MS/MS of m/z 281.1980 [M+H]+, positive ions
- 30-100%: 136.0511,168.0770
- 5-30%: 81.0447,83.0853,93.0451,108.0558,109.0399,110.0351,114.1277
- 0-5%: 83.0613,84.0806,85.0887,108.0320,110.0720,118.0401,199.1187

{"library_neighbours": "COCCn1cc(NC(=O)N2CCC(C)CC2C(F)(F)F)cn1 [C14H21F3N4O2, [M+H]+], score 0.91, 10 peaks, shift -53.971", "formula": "C14H24N4O2", "fragments": "168.0770 C7H10N3O2+, 136.0511 C6H6N3O+, 109.0399 C5H5N2O+", "name": "1-[1-(2-methoxyethyl)-1H-pyrazol-4-yl]-3-methyl-3-[1-(1-methylcyclopropyl)ethyl]urea", "smiles": "COCCn1cc(NC(=O)N(C)C(C)C2(C)CC2)cn1", "instrument": "Bruker timsTOF Pro 2", "collision_energy": "40 eV", "ccs": "173.4"}
